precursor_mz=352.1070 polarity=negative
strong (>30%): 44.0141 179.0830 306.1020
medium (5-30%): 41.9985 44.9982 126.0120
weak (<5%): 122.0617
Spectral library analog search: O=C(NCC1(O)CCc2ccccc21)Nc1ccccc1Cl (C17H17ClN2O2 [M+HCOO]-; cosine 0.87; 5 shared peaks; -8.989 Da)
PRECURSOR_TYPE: [M+HCOO]-
Anyone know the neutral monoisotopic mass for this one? 307.1088
Best-fit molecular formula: C15H18ClN3O2
Exercise: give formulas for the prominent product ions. 306.1020 C15H17ClN3O2-; 179.0830 C9H11N2O2-; 44.0141 CH2NO-
Count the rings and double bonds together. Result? 8
Structure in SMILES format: Cn1cccc1C(O)CCNC(=O)Nc1ccccc1Cl
Instrument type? Orbitrap ID-X
CE: 15% (normalized)
